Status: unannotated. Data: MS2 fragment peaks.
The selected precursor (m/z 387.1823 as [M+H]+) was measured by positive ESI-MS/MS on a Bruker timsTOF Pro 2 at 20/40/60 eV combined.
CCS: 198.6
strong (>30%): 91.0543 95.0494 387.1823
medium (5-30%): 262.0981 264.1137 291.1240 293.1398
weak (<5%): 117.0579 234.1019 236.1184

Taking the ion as [M+H]+, the neutral mass is 387.1823 - 1.0073 = 386.1750 Da.
Formula: C23H22N4O2, +1.9 ppm, RDBE 15 (one of 93 candidates at 10 ppm).
The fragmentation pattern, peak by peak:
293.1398 C17H17N4O+, loss of C6H6O
291.1240 C17H15N4O+, loss of C6H8O
264.1137 C16H14N3O+, loss of C7H9NO
262.0981 C16H12N3O+, loss of C7H11NO
95.0494 C6H7O+, loss of C17H16N4O
91.0543 C7H7+, loss of C16H16N4O2; benzyl/tropylium
We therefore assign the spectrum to c1ccncc1-c1nn(Cc2ccccc2)cc1C(=O)N(C)Cc1ccc(C)o1, a compound of formula C23H22N4O2.
